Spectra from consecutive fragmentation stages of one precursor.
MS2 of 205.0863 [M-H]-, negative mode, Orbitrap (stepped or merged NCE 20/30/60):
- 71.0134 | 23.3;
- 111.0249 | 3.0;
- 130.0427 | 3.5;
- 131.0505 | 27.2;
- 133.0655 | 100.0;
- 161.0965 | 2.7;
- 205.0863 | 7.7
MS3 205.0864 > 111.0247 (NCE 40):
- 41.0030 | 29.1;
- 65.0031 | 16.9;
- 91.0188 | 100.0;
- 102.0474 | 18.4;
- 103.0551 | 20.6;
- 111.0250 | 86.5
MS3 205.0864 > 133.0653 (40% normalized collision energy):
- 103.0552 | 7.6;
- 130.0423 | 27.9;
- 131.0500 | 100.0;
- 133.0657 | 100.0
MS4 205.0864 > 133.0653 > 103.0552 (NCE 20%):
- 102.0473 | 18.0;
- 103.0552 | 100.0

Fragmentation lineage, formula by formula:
C12H13O3- -(C3H10O3)-> C9H3-
C12H13O3- -(C3H4O2)-> C9H9O- -(CH2O)-> C8H7-
formula	C12H14O3
smiles	CC(Oc1ccc2c(c1)CCC2)C(=O)O
